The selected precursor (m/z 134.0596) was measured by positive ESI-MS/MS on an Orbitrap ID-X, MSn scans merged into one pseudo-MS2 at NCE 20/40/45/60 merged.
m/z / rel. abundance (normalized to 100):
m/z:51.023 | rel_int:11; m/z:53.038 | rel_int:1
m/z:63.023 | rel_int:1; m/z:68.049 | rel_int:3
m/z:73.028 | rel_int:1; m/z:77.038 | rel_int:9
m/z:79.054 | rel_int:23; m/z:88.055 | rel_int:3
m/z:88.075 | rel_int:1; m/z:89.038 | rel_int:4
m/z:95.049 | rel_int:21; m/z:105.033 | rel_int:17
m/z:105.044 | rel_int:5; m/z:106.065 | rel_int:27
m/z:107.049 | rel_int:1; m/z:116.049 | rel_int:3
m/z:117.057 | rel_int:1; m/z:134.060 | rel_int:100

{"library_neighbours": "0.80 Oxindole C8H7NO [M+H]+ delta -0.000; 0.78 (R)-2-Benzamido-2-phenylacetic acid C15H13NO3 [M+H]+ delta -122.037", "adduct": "[M+H-2H2O]+", "formula": "C8H11NO3", "precursor_ion": "C8H8NO+", "fragments": "106.065 C7H8N+; 105.033 C7H5O+; 95.049 C6H7O+", "neutral_losses": "CO (carbon monoxide) to 106.065", "smiles": "Cc1nc(CCC)oc1C(=O)O"}
